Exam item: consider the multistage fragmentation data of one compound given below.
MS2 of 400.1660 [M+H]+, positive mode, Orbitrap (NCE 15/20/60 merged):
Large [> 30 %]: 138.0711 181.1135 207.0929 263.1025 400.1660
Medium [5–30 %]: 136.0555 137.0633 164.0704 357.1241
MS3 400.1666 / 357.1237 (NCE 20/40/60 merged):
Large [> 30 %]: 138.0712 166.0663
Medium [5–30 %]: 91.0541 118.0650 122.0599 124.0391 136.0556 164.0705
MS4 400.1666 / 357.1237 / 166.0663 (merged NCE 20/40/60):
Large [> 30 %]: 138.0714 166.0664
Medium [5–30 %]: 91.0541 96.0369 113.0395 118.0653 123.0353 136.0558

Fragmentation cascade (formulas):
C21H23FN3O4+, minus C2H5N gives C19H18FN2O4+
Formula: C21H22FN3O4
Smiles: CC1(C)Oc2ccc(NC(=O)C(=O)N3CCN(c4ccc(F)cc4)CC3)cc2O1
